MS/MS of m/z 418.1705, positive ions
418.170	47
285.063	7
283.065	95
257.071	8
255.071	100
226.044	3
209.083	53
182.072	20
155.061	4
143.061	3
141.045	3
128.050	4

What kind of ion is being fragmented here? [M+H]+. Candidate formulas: C20H21F6N3 (-1.8 ppm), C23H23N5OS (+2.1 ppm), C22H28ClN3OS (-2.2 ppm), C13H24F4N7O2P (-7.9 ppm); 133 CHNOPSFCl formulas within 10 ppm. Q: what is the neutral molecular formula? C23H23N5OS. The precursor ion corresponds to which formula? C23H24N5OS+. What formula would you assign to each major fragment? 283.065 C14H11N4OS+; 255.071 C13H11N4S+; 209.083 C12H9N4+. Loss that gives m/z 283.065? C9H13N. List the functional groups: amide, thioether, benzene ring, pyrazole, pyrimidine. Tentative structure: Cc1cc(C)c(NC(=O)CSc2nc(C)nc3c2cnn3-c2ccccc2)c(C)c1. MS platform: Bruker timsTOF Pro 2. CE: 20/40/60 eV combined. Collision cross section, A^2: 209.1.
